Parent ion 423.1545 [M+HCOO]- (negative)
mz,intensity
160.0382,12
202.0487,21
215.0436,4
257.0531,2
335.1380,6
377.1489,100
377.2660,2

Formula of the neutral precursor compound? C20H21F3N2O2. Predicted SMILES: CC(=O)Nc1cc(C(=O)NCC(C)(C)c2ccccc2)cc(C(F)(F)F)c1. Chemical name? 3-acetamido-N-(2-methyl-2-phenylpropyl)-5-(trifluoromethyl)benzamide. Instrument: Bruker timsTOF Pro 2. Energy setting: stepped 20/40/60 eV. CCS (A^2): 200.0.
